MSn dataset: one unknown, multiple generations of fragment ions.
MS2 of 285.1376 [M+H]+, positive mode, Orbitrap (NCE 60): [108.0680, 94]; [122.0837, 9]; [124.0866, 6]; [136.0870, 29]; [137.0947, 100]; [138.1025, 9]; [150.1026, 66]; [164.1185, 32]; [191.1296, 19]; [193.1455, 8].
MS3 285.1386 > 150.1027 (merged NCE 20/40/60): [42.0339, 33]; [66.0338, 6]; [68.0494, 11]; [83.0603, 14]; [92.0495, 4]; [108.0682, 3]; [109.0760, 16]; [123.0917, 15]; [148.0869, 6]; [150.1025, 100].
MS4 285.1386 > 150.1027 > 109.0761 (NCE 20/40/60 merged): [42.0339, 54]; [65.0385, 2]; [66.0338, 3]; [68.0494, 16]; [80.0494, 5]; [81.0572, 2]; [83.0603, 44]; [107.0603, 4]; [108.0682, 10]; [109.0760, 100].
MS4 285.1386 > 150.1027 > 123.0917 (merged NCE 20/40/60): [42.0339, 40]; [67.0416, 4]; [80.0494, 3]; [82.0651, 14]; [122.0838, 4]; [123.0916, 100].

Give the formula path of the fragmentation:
C12H21N4O2S+ -(C4H9NO2S)-> C8H12N3+ -(C2H3N)-> C6H9N2+
C12H21N4O2S+ -(C4H9NO2S)-> C8H12N3+ -(CHN)-> C7H11N2+
Q: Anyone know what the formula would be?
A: C12H20N4O2S
Q: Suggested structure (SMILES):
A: CCS(=O)(=O)N1CCN(c2cc(C)nc(C)n2)CC1
